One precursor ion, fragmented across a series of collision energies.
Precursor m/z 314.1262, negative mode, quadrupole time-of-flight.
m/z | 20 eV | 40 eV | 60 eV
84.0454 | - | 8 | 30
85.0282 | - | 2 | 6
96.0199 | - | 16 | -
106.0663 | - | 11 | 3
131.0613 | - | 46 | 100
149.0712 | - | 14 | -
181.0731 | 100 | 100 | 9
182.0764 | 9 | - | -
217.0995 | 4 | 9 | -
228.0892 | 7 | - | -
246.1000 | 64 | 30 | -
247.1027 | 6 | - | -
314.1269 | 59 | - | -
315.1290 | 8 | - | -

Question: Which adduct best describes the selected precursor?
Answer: [M-H]-
Question: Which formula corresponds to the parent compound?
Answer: C15H17N5O3
Question: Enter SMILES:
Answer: CN(C(=O)C1CC1)c1ccccc1C(=O)NCc1n[nH]c(=O)[nH]1
